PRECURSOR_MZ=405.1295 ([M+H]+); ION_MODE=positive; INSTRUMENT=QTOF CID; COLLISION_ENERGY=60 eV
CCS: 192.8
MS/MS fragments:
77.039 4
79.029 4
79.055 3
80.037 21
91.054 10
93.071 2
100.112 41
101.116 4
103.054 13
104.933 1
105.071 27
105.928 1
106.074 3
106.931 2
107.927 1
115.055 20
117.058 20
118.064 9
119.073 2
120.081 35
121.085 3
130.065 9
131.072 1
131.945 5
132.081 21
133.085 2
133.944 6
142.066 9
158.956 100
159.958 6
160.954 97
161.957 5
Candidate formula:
C19H25BrN4O
Please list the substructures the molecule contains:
amide, tertiary amine, benzene ring, piperidine, pyrazole, aryl bromide
What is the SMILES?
CC1CCN(C(CNC(=O)Cn2cc(Br)cn2)c2ccccc2)CC1
